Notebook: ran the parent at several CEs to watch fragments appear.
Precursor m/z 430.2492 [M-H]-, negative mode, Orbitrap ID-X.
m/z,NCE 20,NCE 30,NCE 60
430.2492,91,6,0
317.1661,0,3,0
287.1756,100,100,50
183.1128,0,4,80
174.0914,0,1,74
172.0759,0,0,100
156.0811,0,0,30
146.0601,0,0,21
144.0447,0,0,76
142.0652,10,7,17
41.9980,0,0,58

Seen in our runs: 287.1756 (C17H23N2O2-) tops the low-energy scan, 172.0759 (C11H10NO-) tops the high-energy scan.
Fragments: 287.1756 C17H23N2O2-; 183.1128 C9H15N2O2-; 174.0914 C11H12NO-; 172.0759 C11H10NO-; 156.0811 C11H10N-; 146.0601 C9H8NO-; 144.0447 C9H6NO-; 142.0652 C10H8N-
Formula: C27H33N3O2
Smiles: CC(C)CCNC(=O)C1(C)CCc2ccccc2C(=O)N1CCc1c[nH]c2ccccc12
